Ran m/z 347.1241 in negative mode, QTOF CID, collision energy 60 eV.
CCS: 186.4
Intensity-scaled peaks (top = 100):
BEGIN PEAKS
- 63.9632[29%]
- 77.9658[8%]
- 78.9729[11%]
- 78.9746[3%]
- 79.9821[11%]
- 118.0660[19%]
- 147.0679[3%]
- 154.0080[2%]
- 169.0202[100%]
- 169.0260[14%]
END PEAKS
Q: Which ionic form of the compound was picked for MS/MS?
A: [M-H]-
Q: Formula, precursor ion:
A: C18H20FN2O2S-
Q: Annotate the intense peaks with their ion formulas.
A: 118.0660 C8H8N-, 79.9821 H2NO2S-, 78.9729 HNO2S-, 77.9658 NO2S-, 63.9632 O2S-
Q: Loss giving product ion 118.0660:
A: C10H12FNO2S
Q: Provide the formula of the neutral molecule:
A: C18H21FN2O2S
Q: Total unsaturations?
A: 9
Q: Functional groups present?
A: secondary amine, sulfonamide, benzene ring, aryl fluoride
Q: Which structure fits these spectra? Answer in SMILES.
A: c1cc(S(N)(=O)=O)ccc1CCNC1c2cc(F)ccc2CC1C
